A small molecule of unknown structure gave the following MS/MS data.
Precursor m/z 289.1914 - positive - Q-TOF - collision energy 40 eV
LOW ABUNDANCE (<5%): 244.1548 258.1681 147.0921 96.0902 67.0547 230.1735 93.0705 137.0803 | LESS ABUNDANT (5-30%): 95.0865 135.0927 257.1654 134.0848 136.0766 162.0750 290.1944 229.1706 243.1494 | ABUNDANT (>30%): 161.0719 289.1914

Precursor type [M+H]+; M(neutral) = 289.1914 - 1.0073 = 288.1841 Da.
Neutral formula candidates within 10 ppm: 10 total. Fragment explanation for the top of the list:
C17H24N2O2 +1.2 ppm, 86%
C15H29O3P -4.5 ppm, 81%
C16H29ClO2 -5.2 ppm, 80%
Result: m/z 136.0766 explained (C8H10NO+, C17H24N2O2); not explained (C15H29O3P).
C17H24N2O2 accounts for the largest share of fragment intensity and is selected (+1.2 ppm, RDBE 7).
Sub-formulas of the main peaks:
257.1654 C16H21N2O+, loss of methanol (CH4O)
229.1706 C15H21N2+, loss of C2H4O2
161.0719 C9H9N2O+, loss of C8H16O
136.0766 C8H10NO+, loss of C9H15NO
135.0927 C8H11N2+, loss of C9H14O2
134.0848 C8H10N2+, loss of C9H15O2
95.0865 C7H11+, loss of C10H14N2O2
Assigned: N-{5H,6H,7H-cyclopenta[b]pyridin-3-yl}-1-(methoxymethyl)cyclohexane-1-carboxamide / C17H24N2O2 / COCC1(C(=O)Nc2cnc3c(c2)CCC3)CCCCC1
